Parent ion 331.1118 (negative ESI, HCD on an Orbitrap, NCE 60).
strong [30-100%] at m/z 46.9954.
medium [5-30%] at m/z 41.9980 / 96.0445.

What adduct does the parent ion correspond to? [M-H]-. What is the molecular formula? C17H20N2O3S. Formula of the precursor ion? C17H19N2O3S-. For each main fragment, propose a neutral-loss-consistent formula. 46.9954 CH3S-, 41.9980 CNO-. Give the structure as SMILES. CSCCC(NC(=O)c1ccccc1)C(=O)NCc1ccco1.
